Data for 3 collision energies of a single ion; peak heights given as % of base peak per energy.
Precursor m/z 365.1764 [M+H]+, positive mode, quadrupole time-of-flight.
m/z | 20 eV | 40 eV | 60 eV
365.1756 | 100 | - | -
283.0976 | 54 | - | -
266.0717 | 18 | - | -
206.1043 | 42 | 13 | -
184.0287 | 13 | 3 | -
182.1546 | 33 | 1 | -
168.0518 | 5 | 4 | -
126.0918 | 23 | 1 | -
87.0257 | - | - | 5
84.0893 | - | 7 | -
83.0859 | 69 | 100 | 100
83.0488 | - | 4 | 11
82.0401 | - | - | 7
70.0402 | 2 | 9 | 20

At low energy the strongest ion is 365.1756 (C16H25N6O2S+), but at high energy 83.0859 (C6H11+) outgrows it.
{"fragments": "283.0976 C10H15N6O2S+, 266.0717 C10H12N5O2S+, 184.0287 C5H6N5OS+, 182.1546 C11H20NO+, 126.0918 C7H12NO+, 83.0859 C6H11+, 83.0488 C5H7O+, 70.0402 C2H4N3+", "formula": "C16H24N6O2S", "smiles": "CC(C)C(Sc1nnc(Cn2cncn2)o1)C(=O)NC1CCCCC1"}
